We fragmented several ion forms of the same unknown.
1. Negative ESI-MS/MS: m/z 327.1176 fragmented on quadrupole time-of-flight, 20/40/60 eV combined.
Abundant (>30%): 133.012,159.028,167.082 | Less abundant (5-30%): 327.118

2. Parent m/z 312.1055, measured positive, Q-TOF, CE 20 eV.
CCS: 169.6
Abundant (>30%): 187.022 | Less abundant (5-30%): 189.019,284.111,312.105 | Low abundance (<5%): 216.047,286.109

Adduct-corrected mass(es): 328.1249 from 327.1176 as [M-H]-, 328.1248 from 312.1055 as [M+H-NH3]+.
FORMULA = C18H20N2O2S
FRAGMENTS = from the [M+H-NH3]+ precursor, 284.111 C17H18NOS+; 187.022 C11H7OS+
SMILES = NC(=O)C1(CNC(=O)c2sccc2-c2ccccc2)CCCC1
NAME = N-[(1-carbamoylcyclopentyl)methyl]-3-phenylthiophene-2-carboxamide
